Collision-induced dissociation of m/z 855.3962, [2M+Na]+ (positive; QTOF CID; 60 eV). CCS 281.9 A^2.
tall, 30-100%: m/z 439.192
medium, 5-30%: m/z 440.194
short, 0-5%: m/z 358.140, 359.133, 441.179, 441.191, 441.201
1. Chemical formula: C22H26F2N4O2
2. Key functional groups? amide; benzene ring; pyrazole; aryl fluoride
3. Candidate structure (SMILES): CC(C)NC(=O)c1cnn2c1CC(CNC(=O)C1CC1c1c(F)cccc1F)CC2
